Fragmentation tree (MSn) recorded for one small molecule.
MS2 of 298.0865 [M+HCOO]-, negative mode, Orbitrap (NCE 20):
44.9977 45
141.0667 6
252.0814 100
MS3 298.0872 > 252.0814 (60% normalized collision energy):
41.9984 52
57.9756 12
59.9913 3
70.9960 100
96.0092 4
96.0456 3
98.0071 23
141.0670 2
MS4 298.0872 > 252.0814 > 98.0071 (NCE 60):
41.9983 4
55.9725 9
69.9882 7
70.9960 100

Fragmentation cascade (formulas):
C12H16N3O4S- -(CH2O2)-> C11H14N3O2S- -(C7H10N2O2)-> C4H4NS-
1. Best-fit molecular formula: C11H15N3O2S
2. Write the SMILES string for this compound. Cc1ncsc1CNC(=O)C1CCNC(=O)C1
